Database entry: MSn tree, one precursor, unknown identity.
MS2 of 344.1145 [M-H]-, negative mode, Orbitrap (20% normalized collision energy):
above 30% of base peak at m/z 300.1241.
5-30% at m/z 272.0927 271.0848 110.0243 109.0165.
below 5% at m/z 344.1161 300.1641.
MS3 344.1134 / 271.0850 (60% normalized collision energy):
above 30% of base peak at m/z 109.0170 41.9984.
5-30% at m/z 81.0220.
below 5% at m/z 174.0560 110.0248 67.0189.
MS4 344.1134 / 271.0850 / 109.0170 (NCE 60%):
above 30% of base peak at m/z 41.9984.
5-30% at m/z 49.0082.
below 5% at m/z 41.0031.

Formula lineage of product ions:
C18H18NO6-, minus C3H5O2 gives C15H13NO4-, minus C10H10O2 gives C5H3NO2-
Which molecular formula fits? C18H19NO6
Output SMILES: CCOc1cc2c(cc1CNC(=O)c1ccc(C(=O)O)o1)OC(C)C2
